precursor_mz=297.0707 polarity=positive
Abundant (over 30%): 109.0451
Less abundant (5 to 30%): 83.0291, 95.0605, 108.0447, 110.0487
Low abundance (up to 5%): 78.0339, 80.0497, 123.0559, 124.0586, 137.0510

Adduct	[M+H]+
Formula	C13H13FN2O3S
Fragments	109.0451 C7H6F+, 108.0447 C6H6NO+, 95.0605 C5H7N2+
Diagnostic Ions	109.0451 = fluorobenzyl
Smiles	Cc1ccc(S(=O)(=O)Nc2nocc2C2CC2)cc1F
Instrument	Bruker timsTOF Pro 2
Collision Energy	40 eV
Ccs	162.6
